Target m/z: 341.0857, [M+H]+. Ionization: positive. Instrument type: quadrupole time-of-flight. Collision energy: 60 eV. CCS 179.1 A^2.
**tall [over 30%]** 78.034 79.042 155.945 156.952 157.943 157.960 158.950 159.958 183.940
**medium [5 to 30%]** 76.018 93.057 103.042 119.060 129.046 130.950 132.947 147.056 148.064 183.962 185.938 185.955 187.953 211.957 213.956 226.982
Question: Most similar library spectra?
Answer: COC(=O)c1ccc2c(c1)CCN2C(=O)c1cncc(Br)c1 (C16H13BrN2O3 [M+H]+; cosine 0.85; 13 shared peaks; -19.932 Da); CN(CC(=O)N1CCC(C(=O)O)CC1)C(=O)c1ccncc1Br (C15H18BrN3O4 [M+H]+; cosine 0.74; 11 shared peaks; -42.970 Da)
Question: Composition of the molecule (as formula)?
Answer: C15H21BrN2O2
Question: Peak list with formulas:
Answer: 156.952 C5H4BrN+, 155.945 C5H3BrN+, 79.042 C5H5N+
Question: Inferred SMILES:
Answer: CC1CCCCC1OCCNC(=O)c1cncc(Br)c1
